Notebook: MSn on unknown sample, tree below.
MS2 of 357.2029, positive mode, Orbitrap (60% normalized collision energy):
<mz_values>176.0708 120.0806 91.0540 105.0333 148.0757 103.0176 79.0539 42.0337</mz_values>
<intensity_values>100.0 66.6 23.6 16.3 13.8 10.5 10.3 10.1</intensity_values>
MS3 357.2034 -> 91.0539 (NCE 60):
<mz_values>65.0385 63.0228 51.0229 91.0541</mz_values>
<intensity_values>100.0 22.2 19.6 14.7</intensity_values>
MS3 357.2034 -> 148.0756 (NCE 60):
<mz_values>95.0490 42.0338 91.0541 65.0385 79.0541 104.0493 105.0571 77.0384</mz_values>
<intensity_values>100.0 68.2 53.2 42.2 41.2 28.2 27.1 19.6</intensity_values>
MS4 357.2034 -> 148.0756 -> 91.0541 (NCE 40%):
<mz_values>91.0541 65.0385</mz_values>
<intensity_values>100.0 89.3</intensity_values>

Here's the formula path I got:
C18H25N6O2+ -(C11H18N6O2)-> C7H7+
C18H25N6O2+ -(C9H15N5O)-> C9H10NO+ -(C2H3NO)-> C7H7+
1. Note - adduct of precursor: [M+H]+
2. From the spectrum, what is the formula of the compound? C18H24N6O2
3. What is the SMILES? CN(C)C(=O)c1ccc(C(=O)N2CCC(c3nc(N)n(C)n3)CC2)cc1
